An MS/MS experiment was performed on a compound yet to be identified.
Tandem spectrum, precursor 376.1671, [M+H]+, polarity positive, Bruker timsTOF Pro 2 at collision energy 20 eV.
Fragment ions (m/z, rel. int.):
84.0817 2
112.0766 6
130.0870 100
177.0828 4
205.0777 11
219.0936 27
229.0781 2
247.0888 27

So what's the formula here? C19H22FN3O4. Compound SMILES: c1[nH]c2cc(F)ccc2c1CC(NC(C)=O)C(=O)N1CCCC(C(=O)O)C1.
